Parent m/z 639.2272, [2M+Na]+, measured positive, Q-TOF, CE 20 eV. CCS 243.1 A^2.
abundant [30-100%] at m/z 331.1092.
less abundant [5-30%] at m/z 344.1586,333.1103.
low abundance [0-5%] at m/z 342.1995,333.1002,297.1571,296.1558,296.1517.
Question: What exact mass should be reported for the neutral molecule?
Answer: 308.1195
Question: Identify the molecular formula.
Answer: C15H20N2O3S
Question: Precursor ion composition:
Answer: C30H40N4NaO6S2+
